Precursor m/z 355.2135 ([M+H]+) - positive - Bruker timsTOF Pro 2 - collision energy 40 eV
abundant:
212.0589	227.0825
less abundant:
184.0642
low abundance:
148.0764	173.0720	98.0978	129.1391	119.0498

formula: C20H26N4O2
rdbe: 10
smiles: CNCC1CCCN(C(=O)c2cccnc2Nc2ccccc2OC)C1
